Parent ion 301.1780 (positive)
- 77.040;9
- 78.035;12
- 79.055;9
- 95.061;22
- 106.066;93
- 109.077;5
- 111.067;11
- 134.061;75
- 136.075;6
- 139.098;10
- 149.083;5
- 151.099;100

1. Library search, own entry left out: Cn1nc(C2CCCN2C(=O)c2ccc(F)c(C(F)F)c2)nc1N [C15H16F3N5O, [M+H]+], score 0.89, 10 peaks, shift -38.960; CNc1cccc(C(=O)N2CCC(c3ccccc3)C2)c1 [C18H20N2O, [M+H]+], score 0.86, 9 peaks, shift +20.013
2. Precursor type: [M+H]+
3. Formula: C15H20N6O
4. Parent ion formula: C15H21N6O+
5. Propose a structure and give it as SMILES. CCc1cncc(C(=O)N2CCCC2c2nc(N)n(C)n2)c1
6. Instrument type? Bruker timsTOF Pro 2
7. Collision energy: 40 eV
8. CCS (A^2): 178.7
